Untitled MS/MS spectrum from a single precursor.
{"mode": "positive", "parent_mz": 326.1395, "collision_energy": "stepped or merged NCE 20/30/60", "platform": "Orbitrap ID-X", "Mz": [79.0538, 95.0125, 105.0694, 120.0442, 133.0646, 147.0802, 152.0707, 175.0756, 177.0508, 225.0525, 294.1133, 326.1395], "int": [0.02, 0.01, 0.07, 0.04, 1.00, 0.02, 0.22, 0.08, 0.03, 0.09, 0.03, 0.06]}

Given [M+H]+, one obtains M = 326.1395 - 1.0073 = 325.1322 Da.
20 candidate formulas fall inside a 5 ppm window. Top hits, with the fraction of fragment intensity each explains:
C12H19N7O2S +0.4 ppm, 92%
C16H20FNO5 -1.0 ppm, 92%
C19H19NO4 +2.5 ppm, 92%
Tie-break: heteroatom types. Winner C19H19NO4 (+2.5 ppm, RDBE 11); runner-up C12H19N7O2S needs more element kinds.
Major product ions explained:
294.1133 C18H16NO3+, loss of methanol (CH4O)
175.0756 C11H11O2+, loss of C8H9NO2
152.0707 C8H10NO2+, loss of C11H10O2
133.0646 C9H9O+, loss of C10H11NO3
120.0442 C7H6NO+, loss of C12H14O3
105.0694 C8H9+, loss of C11H11NO4
Fragment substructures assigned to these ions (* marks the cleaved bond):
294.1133 *C(=O)c1ccc(NC(=O)CCc2ccc3c(c2)CCO3)cc1
175.0756 *C(=O)CCc1ccc2c(c1)CCO2
152.0707 *Nc1ccc(C(=O)OC)cc1
133.0646 *Cc1ccc2c(c1)CCO2
Likely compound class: Benzene and substituted derivatives
The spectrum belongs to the C19H19NO4 compound COC(=O)c1ccc(NC(=O)CCc2ccc3c(c2)CCO3)cc1.
